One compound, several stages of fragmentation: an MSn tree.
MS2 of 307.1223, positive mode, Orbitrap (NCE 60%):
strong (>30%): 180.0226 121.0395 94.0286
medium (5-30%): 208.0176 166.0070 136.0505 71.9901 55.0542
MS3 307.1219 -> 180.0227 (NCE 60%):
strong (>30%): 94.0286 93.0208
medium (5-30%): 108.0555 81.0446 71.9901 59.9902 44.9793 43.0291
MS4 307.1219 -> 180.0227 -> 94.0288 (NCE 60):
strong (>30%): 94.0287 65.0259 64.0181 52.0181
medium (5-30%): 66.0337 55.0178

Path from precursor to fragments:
C14H19N4O2S+ -(C7H13NO)-> C7H6N3OS+
Which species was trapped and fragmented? [M+H]+. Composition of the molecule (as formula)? C14H18N4O2S. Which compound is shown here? 2-{[4-cyclohexyl-5-(2-furyl)-4H-1,2,4-triazol-3-yl]sulfanyl}acetamide. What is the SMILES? NC(=O)CSc1nnc(-c2ccco2)n1C1CCCCC1.
